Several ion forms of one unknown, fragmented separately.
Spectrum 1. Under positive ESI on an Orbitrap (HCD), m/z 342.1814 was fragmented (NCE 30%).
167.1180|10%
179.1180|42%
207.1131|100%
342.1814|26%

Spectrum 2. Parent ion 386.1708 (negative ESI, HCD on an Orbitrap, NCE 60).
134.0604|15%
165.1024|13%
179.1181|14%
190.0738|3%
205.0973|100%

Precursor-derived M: 341.1741 from 342.1814 as [M+H]+; 341.1726 from 386.1708 as [M+HCOO]-.
FORMULA: C19H23N3O3
FRAGMENTS: from the [M+HCOO]- precursor, 205.0973 C11H13N2O2-, 179.1181 C10H15N2O-, 165.1024 C9H13N2O-, 134.0604 C8H8NO-
SMILES: CC(=O)c1cccc(NC(=O)Cn2c(C)nc(C(C)(C)C)cc2=O)c1
